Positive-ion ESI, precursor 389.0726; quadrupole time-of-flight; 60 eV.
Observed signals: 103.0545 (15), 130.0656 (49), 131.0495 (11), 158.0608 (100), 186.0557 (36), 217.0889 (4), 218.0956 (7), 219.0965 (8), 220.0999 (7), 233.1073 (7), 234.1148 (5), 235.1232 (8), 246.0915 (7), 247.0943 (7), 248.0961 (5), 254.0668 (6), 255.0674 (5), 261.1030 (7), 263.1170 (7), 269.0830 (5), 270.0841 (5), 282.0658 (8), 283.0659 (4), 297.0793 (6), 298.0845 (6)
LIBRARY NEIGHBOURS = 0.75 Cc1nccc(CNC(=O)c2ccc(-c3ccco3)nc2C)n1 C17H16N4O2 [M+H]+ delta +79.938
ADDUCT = [M+H]+
FORMULA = C19H17ClN2O3S
FRAGMENTS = 186.0557 C11H8NO2+, 158.0608 C10H8NO+, 130.0656 C9H8N+
RDBE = 12
SMILES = Cc1nc(-c2ccco2)ccc1C(=O)Nc1ccc(Cl)c(CS(C)=O)c1
